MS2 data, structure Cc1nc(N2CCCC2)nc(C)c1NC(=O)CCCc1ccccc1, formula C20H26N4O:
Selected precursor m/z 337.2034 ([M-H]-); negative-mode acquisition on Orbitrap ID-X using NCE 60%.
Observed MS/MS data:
High, above 30% of base peak:
191.1293 [C10H15N4-]
Mid, 5-30%:
136.0746 [C6H8N4-]	137.0828 [C6H9N4-]
Low, below 5%:
162.0904 [C8H10N4-]
